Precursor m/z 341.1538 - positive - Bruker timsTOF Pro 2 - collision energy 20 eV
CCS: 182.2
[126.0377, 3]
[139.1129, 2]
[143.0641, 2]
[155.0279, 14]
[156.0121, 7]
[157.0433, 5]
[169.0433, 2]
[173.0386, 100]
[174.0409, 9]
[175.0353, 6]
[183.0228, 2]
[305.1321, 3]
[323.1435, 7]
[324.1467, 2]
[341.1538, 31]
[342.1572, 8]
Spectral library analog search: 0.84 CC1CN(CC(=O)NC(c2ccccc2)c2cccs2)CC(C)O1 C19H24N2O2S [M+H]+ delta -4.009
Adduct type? [M+H]+
MolecularFormula: C16H24N2O4S
What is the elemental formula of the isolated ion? C16H25N2O4S+
Q: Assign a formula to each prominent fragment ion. 323.1435 C16H23N2O3S+; 157.0433 C6H9N2OS+; 156.0121 C6H6NO2S+; 155.0279 C6H7N2OS+
Give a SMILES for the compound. C(NC(=O)C(O)C1CCCCCCC1)c1nc(C(=O)O)c(C)s1
